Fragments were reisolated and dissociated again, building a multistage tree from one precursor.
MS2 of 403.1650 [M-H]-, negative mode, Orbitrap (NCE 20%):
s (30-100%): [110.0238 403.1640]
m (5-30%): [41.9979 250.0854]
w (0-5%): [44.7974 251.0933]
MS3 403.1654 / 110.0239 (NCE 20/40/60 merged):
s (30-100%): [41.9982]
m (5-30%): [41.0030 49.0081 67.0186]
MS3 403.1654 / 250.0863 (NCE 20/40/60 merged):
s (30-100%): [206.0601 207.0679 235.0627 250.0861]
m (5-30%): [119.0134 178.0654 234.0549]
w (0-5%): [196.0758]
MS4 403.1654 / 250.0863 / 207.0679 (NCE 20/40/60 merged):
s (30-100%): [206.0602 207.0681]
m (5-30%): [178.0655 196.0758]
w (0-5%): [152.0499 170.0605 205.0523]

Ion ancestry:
C24H23N2O4-, minus C19H19NO2 gives C5H4NO2-
C24H23N2O4-, minus C8H11NO2 gives C16H12NO2-, minus C2H3O gives C14H9NO-
Molecular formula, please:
C24H24N2O4
Predicted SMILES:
CCOc1ccc(C(CNC(=O)c2ccco2)c2c[nH]c3ccccc23)cc1OC
